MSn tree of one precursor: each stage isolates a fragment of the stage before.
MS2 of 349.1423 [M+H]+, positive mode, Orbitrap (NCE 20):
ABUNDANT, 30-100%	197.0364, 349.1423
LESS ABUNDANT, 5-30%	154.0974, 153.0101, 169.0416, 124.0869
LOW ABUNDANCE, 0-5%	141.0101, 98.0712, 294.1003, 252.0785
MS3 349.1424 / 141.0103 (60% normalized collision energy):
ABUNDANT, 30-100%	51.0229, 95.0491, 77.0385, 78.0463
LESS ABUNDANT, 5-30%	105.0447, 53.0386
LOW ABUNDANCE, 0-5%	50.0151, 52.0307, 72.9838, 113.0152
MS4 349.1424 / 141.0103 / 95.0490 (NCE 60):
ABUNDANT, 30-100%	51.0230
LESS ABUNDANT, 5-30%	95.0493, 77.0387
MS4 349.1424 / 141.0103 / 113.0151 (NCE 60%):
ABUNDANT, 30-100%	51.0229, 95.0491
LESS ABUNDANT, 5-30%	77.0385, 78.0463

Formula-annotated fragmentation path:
C17H22ClN4O2+, minus C10H16N4O gives C7H6ClO+, minus CO gives C6H6Cl+
FORMULA	C17H21ClN4O2
SMILES	CCCOc1ccc(Cl)cc1C(=O)N1CC(n2nc(C)nc2C)C1
